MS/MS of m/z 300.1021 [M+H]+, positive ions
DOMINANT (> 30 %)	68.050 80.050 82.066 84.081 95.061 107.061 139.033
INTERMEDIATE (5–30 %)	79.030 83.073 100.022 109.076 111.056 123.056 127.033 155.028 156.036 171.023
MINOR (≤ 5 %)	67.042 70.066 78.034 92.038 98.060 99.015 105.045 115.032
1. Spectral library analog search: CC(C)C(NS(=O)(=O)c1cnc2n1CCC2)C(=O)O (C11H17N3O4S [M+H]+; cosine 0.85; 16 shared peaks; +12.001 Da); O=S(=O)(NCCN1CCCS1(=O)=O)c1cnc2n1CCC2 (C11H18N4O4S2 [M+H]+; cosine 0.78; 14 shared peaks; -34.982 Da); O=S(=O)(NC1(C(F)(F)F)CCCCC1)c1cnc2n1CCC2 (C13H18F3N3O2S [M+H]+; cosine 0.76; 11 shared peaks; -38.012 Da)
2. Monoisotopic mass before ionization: 299.0940
3. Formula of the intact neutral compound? C12H17N3O4S
4. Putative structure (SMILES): O=C(O)C1CCCCN1S(=O)(=O)c1cnc2n1CCC2
5. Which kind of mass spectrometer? Bruker timsTOF Pro 2
6. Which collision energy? 60 eV
7. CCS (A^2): 164.9
